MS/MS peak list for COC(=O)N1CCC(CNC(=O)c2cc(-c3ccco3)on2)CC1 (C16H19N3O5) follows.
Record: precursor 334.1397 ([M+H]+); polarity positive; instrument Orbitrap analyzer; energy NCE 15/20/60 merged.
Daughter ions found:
{"m_z": [55.018,95.012,108.044,163.050,180.029,191.045,302.114,334.139], "ab": [0.07,0.06,0.10,0.07,0.10,0.15,1.00,0.11], "ion": ["C3H3O+","C5H3O2+","C6H6NO+","C8H7N2O2+","","C9H7N2O3+","C15H16N3O4+","C16H20N3O5+"]}
